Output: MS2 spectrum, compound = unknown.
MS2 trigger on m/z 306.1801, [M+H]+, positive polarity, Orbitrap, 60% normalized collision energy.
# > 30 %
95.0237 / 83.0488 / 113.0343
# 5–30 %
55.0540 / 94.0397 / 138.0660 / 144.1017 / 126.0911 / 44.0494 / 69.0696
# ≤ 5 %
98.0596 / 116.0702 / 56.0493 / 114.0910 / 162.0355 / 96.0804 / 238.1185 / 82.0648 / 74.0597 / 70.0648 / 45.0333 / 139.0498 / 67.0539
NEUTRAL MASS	305.1739
FRAGMENTS	144.1017 C7H14NO2+, 138.0660 C6H8N3O+, 126.0911 C7H12NO+, 95.0237 C4H3N2O+, 94.0397 C4H4N3+, 83.0488 C5H7O+, 55.0540 C4H7+, 44.0494 C2H6N+
FORMULA	C16H23N3O3
GROUPS	amide; morpholine; pyrazole
SMILES	O=C(c1ccnn1C1CCCC1)N1CCOCC12CCOC2
